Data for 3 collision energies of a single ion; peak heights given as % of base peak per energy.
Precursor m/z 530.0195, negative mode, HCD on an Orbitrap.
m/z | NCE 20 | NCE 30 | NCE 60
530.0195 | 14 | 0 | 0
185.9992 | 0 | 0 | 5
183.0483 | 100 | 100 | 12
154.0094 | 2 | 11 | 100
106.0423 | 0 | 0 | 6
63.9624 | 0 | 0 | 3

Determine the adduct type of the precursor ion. [M-H]-
Assign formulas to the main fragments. 183.0483 C9H11O2S-
Q: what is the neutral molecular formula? C23H18Cl2F3NO4S
Propose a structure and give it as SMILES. CCS(=O)(=O)c1ccc(CC(=O)Nc2cc(Cl)c(-c3ccccc3OC(F)(F)F)c(Cl)c2)cc1
